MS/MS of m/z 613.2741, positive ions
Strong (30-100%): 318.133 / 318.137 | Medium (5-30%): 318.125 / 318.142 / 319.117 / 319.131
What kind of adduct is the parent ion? [2M+Na]+
Which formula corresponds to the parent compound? C16H17N5O
Fragment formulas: 318.133 C16H17N5NaO+
Instrument: Bruker timsTOF Pro 2
CE: 20 eV
Collision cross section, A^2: 260.4
